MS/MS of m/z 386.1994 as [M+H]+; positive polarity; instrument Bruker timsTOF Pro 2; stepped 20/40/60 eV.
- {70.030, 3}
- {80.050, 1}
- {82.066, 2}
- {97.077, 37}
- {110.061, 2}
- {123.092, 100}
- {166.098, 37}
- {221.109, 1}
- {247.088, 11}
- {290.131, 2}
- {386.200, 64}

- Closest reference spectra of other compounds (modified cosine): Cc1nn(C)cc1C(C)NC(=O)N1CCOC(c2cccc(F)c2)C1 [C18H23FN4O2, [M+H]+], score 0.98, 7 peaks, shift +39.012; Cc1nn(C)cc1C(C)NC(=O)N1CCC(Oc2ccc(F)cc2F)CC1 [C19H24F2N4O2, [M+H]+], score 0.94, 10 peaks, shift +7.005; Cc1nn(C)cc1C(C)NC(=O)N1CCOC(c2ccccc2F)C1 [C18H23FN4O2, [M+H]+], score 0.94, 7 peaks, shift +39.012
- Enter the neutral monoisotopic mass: 385.1914
- Neutral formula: C20H24FN5O2
- Fragment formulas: 247.088 C13H12FN2O2+, 166.098 C8H12N3O+, 97.077 C5H9N2+, 70.030 C3H4NO+
- Which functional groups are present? nitrile, urea, benzene ring, piperidine, pyrazole, aryl fluoride
- Structure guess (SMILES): Cc1c(C(C)NC(=O)N2CCC(Oc3ccc(C#N)cc3F)CC2)cnn1C
- Compound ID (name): 4-(4-cyano-2-fluorophenoxy)-N-[1-(1,5-dimethyl-1H-pyrazol-4-yl)ethyl]piperidine-1-carboxamide
